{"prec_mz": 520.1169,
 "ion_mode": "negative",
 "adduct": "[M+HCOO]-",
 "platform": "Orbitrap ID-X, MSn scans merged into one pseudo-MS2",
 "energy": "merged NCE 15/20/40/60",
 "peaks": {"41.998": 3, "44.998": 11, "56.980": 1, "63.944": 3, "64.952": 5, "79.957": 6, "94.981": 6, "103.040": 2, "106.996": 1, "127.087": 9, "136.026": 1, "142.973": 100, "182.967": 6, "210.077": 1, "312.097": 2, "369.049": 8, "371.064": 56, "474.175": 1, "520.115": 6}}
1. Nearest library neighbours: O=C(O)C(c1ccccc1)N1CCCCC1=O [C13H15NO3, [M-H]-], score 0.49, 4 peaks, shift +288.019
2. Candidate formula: C20H30ClN3O2S3
3. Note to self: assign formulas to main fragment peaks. 369.049 C16H18ClN2O2S2-; 182.967 C8H4ClOS-; 142.973 C6H4ClS-; 127.087 C6H11N2O-; 79.957 O3S-; 64.952 HS2-; 63.944 S2-; 41.998 CNO-
4. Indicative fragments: 41.998 = cyanate
5. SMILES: CN(C)CCSSCCNC(=O)C1CCN(C(=O)CSc2ccc(Cl)cc2)CC1
6. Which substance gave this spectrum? 6H05
